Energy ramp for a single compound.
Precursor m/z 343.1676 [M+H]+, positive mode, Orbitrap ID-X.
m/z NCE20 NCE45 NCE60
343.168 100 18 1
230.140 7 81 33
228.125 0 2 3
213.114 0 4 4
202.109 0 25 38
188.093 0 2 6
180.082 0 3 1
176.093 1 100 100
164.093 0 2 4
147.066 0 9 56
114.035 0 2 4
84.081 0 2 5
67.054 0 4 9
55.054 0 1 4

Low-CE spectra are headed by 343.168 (C17H20FN6O+); high-CE spectra are headed by 176.093 (C8H10N5+).
fragments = 230.140 C12H16N5+, 202.109 C10H12N5+, 176.093 C8H10N5+, 147.066 C7H7N4+
formula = C17H19FN6O
smiles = Cc1nc(N2CCC(COc3ccc(F)cn3)C2)c2cnn(C)c2n1
